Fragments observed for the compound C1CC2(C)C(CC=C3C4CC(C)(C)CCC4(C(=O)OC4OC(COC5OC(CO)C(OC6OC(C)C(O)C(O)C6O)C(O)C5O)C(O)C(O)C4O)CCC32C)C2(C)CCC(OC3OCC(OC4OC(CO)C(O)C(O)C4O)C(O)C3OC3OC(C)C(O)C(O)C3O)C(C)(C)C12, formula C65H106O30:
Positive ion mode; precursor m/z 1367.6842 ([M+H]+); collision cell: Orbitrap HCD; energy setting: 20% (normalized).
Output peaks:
85.0280:798
111.0436:649
129.0541:1000
147.0647:742
273.0968:696
279.1073:905
293.1228:941
309.1177:872
